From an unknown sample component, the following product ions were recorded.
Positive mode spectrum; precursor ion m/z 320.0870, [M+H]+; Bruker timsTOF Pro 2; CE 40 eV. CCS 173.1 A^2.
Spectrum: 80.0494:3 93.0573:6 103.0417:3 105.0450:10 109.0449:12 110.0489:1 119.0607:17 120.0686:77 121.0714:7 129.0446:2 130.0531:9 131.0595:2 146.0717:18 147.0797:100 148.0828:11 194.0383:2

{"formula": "C15H14FN3O2S", "name": "1-(4-fluorophenyl)-N-(6-methyl-1H-indazol-5-yl)methanesulfonamide", "smiles": "Cc1cc2[nH]ncc2cc1NS(=O)(=O)Cc1ccc(F)cc1"}
